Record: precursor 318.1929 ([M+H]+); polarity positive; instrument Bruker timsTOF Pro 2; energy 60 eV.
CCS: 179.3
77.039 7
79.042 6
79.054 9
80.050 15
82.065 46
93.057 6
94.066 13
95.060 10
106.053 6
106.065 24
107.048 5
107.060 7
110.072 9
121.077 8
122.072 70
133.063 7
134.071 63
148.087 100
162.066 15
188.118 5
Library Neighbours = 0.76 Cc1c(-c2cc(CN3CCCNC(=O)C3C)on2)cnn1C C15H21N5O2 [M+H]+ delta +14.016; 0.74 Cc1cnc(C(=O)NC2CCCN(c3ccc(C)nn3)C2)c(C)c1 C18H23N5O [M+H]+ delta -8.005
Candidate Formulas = C8H25ClFN9O (+0.5 ppm), C16H23N5O2 (+1.4 ppm), C16H31NOS2 (+2.9 ppm), C11H24ClN9 (+4.1 ppm); 15 CHNOPSFCl formulas within 10 ppm
Formula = C16H23N5O2
Groups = amide; tertiary amine; pyrrolidine; pyrazole
Smiles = Cc1c(-c2cc(CN3CCCC3C(=O)N(C)C)on2)cnn1C
